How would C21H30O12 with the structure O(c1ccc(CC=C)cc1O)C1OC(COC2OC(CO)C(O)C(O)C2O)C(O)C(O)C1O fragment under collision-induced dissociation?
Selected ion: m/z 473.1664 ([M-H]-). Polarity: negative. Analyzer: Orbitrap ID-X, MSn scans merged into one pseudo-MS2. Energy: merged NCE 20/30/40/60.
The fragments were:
above 30% of base peak: 149.0606 [C9H9O2-]
5-30%: 108.0217 [C6H4O2-] 122.0373 [C7H6O2-] 148.0530 [C9H8O2-]
below 5%: 147.0451 [C9H7O2-] 323.0966
